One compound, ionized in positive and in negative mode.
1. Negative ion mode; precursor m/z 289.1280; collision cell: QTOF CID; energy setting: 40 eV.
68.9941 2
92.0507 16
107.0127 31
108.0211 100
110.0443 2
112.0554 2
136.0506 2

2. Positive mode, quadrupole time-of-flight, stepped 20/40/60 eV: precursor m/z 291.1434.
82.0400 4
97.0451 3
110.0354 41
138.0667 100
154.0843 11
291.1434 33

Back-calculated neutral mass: 290.1353 from 289.1280 as [M-H]-, 290.1361 from 291.1434 as [M+H]+.
{"formula": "C12H17F3N4O", "fragments": "from the [M-H]- precursor, 108.0211 C4H2N3O-, 107.0127 C4H2F3-, 92.0507 C6H6N-", "smiles": "c1nn(CC)cc1NC(=O)N1CCC(C(F)(F)F)CC1", "name": "N-(1-ethyl-1H-pyrazol-4-yl)-4-(trifluoromethyl)piperidine-1-carboxamide"}
